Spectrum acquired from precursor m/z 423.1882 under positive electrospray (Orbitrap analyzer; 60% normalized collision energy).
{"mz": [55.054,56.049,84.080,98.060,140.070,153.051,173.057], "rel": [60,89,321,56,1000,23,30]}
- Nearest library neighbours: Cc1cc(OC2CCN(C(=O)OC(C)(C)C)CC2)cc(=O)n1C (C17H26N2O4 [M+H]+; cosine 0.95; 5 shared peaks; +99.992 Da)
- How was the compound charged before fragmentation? [M+H]+
- State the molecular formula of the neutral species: C22H25F3N2O3
- Key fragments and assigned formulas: 140.070 C7H10NO2+; 84.080 C5H10N+; 56.049 C3H6N+
- How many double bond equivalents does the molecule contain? 10
- Identify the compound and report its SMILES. c1(C(F)(F)F)ccc(CCC(=O)N2CCC(Oc3cc(C)n(C)c(=O)c3)CC2)cc1
